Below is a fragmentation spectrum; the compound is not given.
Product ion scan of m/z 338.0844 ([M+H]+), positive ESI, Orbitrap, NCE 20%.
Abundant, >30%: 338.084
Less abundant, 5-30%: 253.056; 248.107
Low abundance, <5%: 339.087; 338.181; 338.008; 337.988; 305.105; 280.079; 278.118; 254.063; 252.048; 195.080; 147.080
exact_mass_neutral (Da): 337.0773
Assign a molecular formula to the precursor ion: C19H16NO3S+
Which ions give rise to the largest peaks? 253.056 C15H11NOS+
Peak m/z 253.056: C15H11NOS+
Which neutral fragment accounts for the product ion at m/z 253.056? C4H5O2
Formula: C19H15NO3S
Sum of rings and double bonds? 13
Which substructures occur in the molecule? lactone; thioether; benzene ring
Suggested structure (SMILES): O=C1OCCC1Sc1nc(-c2ccccc2)c(-c2ccccc2)o1
Q: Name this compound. 3-[(4,5-diphenyl-1,3-oxazol-2-yl)sulfanyl]dihydro-2(3H)-furanone
